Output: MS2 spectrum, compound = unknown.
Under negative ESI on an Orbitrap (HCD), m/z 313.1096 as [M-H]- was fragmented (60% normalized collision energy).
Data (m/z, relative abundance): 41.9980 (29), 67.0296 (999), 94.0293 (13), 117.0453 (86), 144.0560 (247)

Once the [M-H]- adduct is accounted for, M = 313.1096 + 1.0073 = 314.1169 Da.
The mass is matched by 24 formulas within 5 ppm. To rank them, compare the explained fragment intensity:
C19H14N4O +0.4 ppm, 100%
C9H12F2N10O +1.6 ppm, 100%
C11H18N6O3S +2.4 ppm, 100%
C16H15FN4O2 -3.3 ppm, 100%
C14H14F4N4 +4.5 ppm, 97%
Fragment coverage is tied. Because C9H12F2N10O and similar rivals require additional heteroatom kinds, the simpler C19H14N4O is chosen (+0.4 ppm; RDBE 15).
Fragment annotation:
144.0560 C8H6N3-, loss of C11H7NO
67.0296 C3H3N2-, loss of C16H10N2O
Possible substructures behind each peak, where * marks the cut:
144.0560 *c1ccc(-n2cccn2)nc1
67.0296 *n1cccn1
Identified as O=C(Nc1ccc2ccccc2c1)c1ccc(-n2cccn2)nc1 (molecular formula C19H14N4O).
